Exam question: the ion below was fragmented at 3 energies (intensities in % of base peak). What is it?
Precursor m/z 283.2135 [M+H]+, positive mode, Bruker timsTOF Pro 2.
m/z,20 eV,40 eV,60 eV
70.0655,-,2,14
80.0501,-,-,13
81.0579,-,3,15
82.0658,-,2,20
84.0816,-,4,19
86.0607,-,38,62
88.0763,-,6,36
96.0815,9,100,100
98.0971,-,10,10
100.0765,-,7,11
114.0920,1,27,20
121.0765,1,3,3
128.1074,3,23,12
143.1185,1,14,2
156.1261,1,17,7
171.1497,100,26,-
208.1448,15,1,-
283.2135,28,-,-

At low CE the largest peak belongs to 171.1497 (C9H19N2O+); by high CE, 96.0815 (C6H10N+) is largest.
Fragments	208.1448 C11H18N3O+; 171.1497 C9H19N2O+; 156.1261 C8H16N2O+; 143.1185 C7H15N2O+; 128.1074 C7H14NO+; 114.0920 C6H12NO+; 100.0765 C5H10NO+; 98.0971 C6H12N+
Formula	C14H26N4O2
Smiles	CC(C)c1nnc(CN2CCC(N(C)CCO)C2C)o1
